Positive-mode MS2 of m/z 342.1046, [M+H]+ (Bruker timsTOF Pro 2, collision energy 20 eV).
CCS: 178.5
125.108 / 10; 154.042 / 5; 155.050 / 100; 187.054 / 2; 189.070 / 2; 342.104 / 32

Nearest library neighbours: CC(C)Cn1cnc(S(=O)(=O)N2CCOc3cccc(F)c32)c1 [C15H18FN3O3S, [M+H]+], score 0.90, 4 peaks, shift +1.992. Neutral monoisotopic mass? 341.0965. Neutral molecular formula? C15H20ClN3O2S. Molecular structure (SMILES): n1(CC(C)C)cnc(S(=O)(=O)N(C)c2ccc(C)c(Cl)c2)c1.
